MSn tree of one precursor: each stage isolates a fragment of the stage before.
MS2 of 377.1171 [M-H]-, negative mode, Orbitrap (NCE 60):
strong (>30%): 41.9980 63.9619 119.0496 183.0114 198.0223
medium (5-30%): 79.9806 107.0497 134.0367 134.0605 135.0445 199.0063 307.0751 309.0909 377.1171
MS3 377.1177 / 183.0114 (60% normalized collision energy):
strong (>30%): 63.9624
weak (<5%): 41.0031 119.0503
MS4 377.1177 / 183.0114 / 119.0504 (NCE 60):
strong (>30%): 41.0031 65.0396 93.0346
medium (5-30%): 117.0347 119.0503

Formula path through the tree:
C18H21N2O5S-, minus C10H14N2O2 gives C8H7O3S-, minus O2S gives C8H7O-
- Formula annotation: C18H22N2O5S
- In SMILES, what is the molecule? O=C(NS(=O)(=O)c1ccc2c(c1)CCO2)C1CCN(C(=O)C2CC2)CC1
